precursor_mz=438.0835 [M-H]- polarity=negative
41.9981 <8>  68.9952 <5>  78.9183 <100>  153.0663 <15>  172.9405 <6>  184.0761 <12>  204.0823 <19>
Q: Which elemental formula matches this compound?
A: C19H23BrFN3O3
Q: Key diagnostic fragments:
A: 78.9183 = bromide, 41.9981 = cyanate
Q: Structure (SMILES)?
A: C1(NC(=O)C2CCCCN2C(=O)c2ccc(Br)c(F)c2)C(=O)NCCC1C
Q: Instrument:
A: Orbitrap ID-X
Q: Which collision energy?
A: 60% (normalized)
